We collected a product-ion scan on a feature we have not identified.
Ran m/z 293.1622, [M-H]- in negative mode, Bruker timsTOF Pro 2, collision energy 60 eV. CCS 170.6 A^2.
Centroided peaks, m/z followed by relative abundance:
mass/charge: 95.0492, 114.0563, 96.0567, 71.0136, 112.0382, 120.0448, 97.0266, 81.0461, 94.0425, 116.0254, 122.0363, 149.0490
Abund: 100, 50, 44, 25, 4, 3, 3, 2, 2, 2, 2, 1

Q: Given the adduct [M-H]-, what is the neutral mass? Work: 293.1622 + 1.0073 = 294.1695 Da.
13 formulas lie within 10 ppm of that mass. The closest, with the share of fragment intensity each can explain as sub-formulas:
C14H22N4O3 +1.0 ppm, 100%
C11H23FN4O4 -2.9 ppm, 97%
C8H23N8O2P +4.5 ppm, 98%
Fragment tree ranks C14H22N4O3 first (+1.0 ppm, RDBE 6).
Here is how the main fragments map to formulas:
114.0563 C5H8NO2-, loss of C9H13N3O
96.0567 C4H6N3-, loss of C10H15NO3
71.0136 C3H3O2-, loss of C11H18N4O
Rough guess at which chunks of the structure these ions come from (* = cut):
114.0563 *NC1CC(C(=O)O)C1
96.0567 *Nc1cnn(*)c1C
The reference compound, CCCCn1ncc(NC(=O)NC2CC(C(=O)O)C2)c1C, has the formula C14H22N4O3.
